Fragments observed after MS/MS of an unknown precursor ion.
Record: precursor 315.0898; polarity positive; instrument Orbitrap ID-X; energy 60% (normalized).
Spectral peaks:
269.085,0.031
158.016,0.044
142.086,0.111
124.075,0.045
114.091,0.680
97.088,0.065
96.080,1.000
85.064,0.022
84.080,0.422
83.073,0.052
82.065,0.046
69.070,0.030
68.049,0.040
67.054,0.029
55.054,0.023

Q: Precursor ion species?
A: [M+H]+
Q: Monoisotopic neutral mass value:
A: 314.0833
Q: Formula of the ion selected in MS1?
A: C14H17ClFN2O3+
Q: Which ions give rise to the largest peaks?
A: 142.086 C7H12NO2+; 124.075 C7H10NO+; 114.091 C6H12NO+; 97.088 C6H11N+; 96.080 C6H10N+; 84.080 C5H10N+; 83.073 C5H9N+; 82.065 C5H8N+
Q: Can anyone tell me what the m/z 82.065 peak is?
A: C5H8N+
Q: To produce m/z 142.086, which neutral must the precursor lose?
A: C7H5ClFNO
Q: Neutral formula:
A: C14H16ClFN2O3
Q: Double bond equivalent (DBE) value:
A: 7
Q: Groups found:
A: carboxylic acid; amide; tertiary amine; benzene ring; pyrrolidine; aryl fluoride; aryl chloride
Q: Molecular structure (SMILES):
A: CC1(C(=O)O)CCCN1CC(=O)Nc1ccc(F)cc1Cl
